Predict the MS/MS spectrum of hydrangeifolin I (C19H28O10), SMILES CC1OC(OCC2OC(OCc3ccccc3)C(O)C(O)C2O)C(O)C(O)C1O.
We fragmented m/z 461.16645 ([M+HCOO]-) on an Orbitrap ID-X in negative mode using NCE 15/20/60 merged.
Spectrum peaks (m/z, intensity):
44.99789 [34] [CHO2-]
59.01351 [21] [C2H3O2-]
71.01351 [19] [C3H3O2-]
73.02916 [10] [C3H5O2-]
83.01356 [7] [C4H3O2-]
85.02917 [12] [C4H5O2-]
101.02419 [15] [C4H5O3-]
113.02415 [7] [C5H5O3-]
161.04543 [6] [C6H9O5-]
269.10195 [40] [C13H17O6-]
415.15914 [100] [C19H27O10-]
461.16525 [14]
